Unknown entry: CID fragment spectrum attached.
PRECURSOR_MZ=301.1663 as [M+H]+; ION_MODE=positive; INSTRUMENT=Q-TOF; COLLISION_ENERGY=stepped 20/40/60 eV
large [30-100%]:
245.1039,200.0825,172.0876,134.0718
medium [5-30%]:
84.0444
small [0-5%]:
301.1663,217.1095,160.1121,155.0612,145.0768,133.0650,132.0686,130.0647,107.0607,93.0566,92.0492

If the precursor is [M+H]+, then M = 301.1663 - 1.0073 = 300.1590 Da.
Note: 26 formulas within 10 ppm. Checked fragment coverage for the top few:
C16H20N4O2 +1.3 ppm, 100%
C14H25N2O3P -4.2 ppm, 98%
C15H25ClN2O2 -4.8 ppm, 96%
C9H17FN10O +6.5 ppm, 100%
Candidate C16H20N4O2 preferred (+1.3 ppm, RDBE 9); candidates such as C9H17FN10O achieve the same coverage only with more heteroatom kinds.
Product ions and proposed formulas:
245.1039 C12H13N4O2+, loss of butene (C4H8)
217.1095 C11H13N4O+, loss of C5H8O
200.0825 C11H10N3O+, loss of C5H11NO
172.0876 C10H10N3+, loss of C6H11NO2
134.0718 C7H8N3+, loss of C9H13NO2
84.0444 C4H6NO+, loss of C12H15N3O
Pieces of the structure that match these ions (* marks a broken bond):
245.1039 *n1c(NC(=O)C2CCC(=O)N2)nc2ccccc21
134.0718 *Nc1nc2ccccc2n1*
84.0444 *C1CCC(=O)N1
All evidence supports C16H20N4O2 with the connectivity CC(C)(C)n1c(NC(=O)C2CCC(=O)N2)nc2ccccc21.
